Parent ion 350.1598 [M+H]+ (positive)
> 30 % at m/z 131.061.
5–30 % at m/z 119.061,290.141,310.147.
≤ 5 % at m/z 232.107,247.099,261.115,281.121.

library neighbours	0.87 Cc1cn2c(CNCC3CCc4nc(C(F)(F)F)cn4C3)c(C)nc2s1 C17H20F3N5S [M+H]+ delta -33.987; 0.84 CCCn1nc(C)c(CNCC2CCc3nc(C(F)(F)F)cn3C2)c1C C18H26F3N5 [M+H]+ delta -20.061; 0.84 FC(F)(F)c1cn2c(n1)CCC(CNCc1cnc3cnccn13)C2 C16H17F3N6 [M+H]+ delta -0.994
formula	C17H18F3N5
groups	secondary amine; pyridine; imidazole; trifluoromethyl
smiles	FC(F)(F)c1cn2c(n1)CCC(CNCc1cccc3nccn13)C2
instrument	Bruker timsTOF Pro 2
collision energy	40 eV
ccs	168.2
